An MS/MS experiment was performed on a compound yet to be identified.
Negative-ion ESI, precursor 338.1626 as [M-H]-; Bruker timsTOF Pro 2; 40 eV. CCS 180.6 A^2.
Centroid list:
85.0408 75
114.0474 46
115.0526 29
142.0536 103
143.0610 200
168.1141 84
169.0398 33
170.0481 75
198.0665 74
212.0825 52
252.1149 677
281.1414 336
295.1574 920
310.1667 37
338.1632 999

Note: [M-H]- assumed; M = 338.1626 + 1.0073 = 339.1699 Da.
We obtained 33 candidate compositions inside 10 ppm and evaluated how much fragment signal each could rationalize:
C18H21N5O2 +1.0 ppm, 100%
C15H22FN5O3 -2.3 ppm, 94%
C10H25N7O4S +3.0 ppm, 96%
On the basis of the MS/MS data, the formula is C18H21N5O2 (+1.0 ppm; 11 rings and double bonds).
Product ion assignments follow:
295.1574 C17H19N4O-, loss of isocyanic acid (CHNO)
281.1414 C16H17N4O-, loss of C2H3NO
252.1149 C15H14N3O-, loss of C3H6N2O
168.1141 C8H14N3O-, loss of C10H6N2O
143.0610 C9H7N2-, loss of C9H13N3O2
142.0536 C9H6N2-, loss of C9H14N3O2
85.0408 C3H5N2O-, loss of C15H15N3O
Give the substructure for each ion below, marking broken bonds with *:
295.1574 *CCN(*)C1CCCN(C(=O)c2c[nH]nc2-c2ccccc2)C1
281.1414 *CN(*)C1CCCN(C(=O)c2c[nH]nc2-c2ccccc2)C1
252.1149 *C1CCCN(C(=O)c2c[nH]nc2-c2ccccc2)C1
168.1141 *N1CCCC(N2CCNC2=O)C1
Best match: O=C(c1c[nH]nc1-c1ccccc1)N1CCCC(N2CCNC2=O)C1 [C18H21N5O2]
